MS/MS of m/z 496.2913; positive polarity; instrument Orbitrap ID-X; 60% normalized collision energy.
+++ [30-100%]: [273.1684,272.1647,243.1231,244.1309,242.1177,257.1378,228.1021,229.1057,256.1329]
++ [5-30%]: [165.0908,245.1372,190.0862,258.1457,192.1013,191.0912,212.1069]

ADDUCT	[M]+
NEUTRAL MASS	496.2937
PRECURSOR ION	C29H40N2O5+
FRAGMENTS	272.1647 C17H22NO2+, 256.1329 C16H18NO2+, 242.1177 C15H16NO2+, 228.1021 C14H14NO2+, 165.0908 C10H13O2+
FORMULA	C29H40N2O5
RDBE	11
CLASS	Emetine alkaloids
GROUPS	methoxy, secondary amine, benzene ring, piperidine
SMILES	CCC1C[N+]2([O-])CCc3cc(OC)c(OC)cc3C2CC1CC1NCCc2cc(OC)c(OC)cc21
NAME	challenge-213
